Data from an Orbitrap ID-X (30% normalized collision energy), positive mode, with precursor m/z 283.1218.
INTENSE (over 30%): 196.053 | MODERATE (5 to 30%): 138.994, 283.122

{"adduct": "[M+H]+", "candidate_formulas": "C7H19ClN8S (+1.2 ppm), C12H18N4O2S (-1.9 ppm), C10H12F2N8 (-2.7 ppm), C14H19ClN2O2 (+3.6 ppm), C20H14N2 (-4.2 ppm); 13 CHNOPSFCl formulas within 5 ppm", "formula": "C14H19ClN2O2", "fragments": "196.053 C10H11ClNO+; 138.994 C7H4ClO+", "class": "Benzoic acids and derivatives", "smiles": "O=C(NCCCN1CCOCC1)c1ccc(Cl)cc1", "name": "Eprobemide"}
